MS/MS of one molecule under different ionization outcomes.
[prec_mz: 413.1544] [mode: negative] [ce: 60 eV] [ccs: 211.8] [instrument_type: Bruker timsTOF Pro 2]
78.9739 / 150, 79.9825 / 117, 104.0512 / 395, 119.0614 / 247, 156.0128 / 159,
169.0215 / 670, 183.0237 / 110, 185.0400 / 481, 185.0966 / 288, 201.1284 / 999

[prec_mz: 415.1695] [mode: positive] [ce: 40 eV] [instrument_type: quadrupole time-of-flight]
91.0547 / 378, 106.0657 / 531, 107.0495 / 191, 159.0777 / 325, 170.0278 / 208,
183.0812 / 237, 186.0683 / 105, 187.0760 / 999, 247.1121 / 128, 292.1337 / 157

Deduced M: 414.1617 from 413.1544 as [M-H]-, 414.1622 from 415.1695 as [M+H]+.
FORMULA	C22H26N2O4S
FRAGMENTS	from the [M+H]+ precursor, 187.0760 C12H11O2+; 183.0812 C13H11O+; 170.0278 C7H8NO2S+; 106.0657 C7H8N+; 91.0547 C7H7+
SMILES	CC(C)c1ccc2c(c1)C1(CCO2)CC1C(=O)NCc1ccc(S(N)(=O)=O)cc1
